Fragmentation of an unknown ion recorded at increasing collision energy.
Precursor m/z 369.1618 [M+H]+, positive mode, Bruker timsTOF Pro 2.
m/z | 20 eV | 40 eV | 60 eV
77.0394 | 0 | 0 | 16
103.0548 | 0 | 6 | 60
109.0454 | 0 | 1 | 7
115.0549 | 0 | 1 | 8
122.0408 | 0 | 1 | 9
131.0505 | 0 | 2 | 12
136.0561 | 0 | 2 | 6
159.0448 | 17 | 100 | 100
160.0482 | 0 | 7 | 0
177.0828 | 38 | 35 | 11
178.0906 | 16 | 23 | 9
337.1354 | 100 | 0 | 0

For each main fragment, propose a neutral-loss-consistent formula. 337.1354 C20H18FN2O2+, 178.0906 C10H11FN2+, 177.0828 C10H10FN2+, 103.0548 C8H7+. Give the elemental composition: C21H21FN2O3. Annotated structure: COCc1c(C(=O)N2CCN(c3ccccc3F)CC2)oc2ccccc12.
